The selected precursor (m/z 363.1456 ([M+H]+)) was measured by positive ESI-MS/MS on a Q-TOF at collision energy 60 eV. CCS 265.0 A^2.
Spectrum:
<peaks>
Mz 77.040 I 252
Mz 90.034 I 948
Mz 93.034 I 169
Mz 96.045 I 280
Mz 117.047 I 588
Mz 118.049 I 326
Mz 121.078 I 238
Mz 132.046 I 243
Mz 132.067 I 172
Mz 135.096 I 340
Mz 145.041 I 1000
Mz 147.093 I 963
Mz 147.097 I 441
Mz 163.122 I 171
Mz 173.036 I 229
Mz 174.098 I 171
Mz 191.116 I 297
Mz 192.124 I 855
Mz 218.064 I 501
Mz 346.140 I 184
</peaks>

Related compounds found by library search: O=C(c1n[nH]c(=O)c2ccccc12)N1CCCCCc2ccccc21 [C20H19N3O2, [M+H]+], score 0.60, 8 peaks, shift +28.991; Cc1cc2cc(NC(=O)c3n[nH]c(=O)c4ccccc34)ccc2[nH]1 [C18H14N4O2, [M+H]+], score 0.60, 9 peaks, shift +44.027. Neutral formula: C20H18N4O3. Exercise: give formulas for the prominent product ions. 147.093 C9H11N2+; 145.041 C8H5N2O+; 90.034 C6H4N+. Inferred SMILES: n1[nH]c2ccccc2c(=O)c1C(=O)Nc1cccc(N2CCCCC2=O)c1.
